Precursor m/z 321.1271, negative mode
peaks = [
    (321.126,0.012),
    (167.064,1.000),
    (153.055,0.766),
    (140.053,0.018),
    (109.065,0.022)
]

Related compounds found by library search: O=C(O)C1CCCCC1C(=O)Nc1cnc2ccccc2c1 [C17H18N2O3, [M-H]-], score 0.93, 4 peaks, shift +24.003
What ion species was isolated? [M-H]-
Neutral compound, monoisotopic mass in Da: 322.1351
What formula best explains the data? C16H22N2O3S
Product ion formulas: 167.064 C8H11N2S-, 153.055 C8H9O3-
Canonical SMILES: CC1CCc2nc(NC(=O)C3CCCCC3C(=O)O)sc2C1
Instrument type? Orbitrap ID-X
Energy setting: 30% (normalized)
